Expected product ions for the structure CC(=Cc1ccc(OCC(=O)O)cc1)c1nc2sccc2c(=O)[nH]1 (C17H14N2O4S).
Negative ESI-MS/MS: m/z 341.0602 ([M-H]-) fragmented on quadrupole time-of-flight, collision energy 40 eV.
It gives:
283.055, 100
158.061, 67
177.013, 16
190.021, 11
268.031, 8
281.039, 5
267.023, 3
CCS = 205.4
